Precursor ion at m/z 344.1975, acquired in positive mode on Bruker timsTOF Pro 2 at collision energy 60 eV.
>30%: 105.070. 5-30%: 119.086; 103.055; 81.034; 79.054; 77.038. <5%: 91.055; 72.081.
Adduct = [M+H]+
Candidate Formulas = C10H27FN7O3P (+1.5 ppm), C19H25N3O3 (+1.8 ppm), C19H28ClF2N (+7.0 ppm); 40 CHNOPSFCl formulas within 10 ppm
Formula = C19H25N3O3
Fragments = 119.086 C9H11+; 81.034 C5H5O+; 79.054 C6H7+
Smiles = Cc1ccccc1C(C)(C)CNC(=O)CNC(=O)NCc1ccco1
